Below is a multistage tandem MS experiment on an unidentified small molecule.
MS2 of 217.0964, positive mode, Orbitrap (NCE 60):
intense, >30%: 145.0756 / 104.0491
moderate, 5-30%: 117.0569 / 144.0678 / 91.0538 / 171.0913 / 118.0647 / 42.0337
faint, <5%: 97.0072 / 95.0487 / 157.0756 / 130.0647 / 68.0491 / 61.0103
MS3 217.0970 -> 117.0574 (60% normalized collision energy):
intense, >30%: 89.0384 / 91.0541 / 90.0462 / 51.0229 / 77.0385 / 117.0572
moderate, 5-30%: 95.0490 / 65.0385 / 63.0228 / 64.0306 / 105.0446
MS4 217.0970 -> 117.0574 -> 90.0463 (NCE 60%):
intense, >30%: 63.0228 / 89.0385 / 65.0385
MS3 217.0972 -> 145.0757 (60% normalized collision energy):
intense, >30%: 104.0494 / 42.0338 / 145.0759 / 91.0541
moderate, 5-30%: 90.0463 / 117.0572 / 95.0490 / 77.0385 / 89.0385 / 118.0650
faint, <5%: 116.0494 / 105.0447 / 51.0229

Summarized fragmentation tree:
C12H13N2O2+ -(C3H4O2)-> C9H9N2+
Question: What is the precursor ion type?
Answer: [M+H]+
Question: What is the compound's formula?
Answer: C12H12N2O2
Question: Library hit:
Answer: 2-(2-phenyl-1H-imidazol-1-yl)propanoic acid
Question: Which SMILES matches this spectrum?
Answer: CC(C(=O)O)n1ccnc1-c1ccccc1
